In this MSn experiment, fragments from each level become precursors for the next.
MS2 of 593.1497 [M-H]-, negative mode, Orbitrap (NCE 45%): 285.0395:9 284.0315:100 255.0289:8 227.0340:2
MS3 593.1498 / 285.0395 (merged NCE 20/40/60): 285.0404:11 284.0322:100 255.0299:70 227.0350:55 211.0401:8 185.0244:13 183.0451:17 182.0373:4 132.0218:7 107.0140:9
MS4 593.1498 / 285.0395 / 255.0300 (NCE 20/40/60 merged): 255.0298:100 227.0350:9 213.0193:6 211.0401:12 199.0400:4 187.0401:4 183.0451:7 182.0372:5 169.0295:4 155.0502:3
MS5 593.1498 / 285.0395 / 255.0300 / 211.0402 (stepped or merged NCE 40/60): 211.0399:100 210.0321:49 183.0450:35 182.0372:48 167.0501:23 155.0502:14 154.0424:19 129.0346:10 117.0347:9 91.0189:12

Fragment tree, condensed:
C27H29O15-, minus C12H20O9 gives C15H9O6-, minus CH2O gives C14H7O5-, minus CO2 gives C13H7O3-
Give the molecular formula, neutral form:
C27H30O15
Inferred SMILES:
C1(O)C(C)OC(OC2C(Oc3c(-c4ccc(O)cc4)oc4cc(O)cc(O)c4c3=O)OC(CO)C(O)C2O)C(O)C1O
Identity:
Kaempferol-3-glucorhamnoside
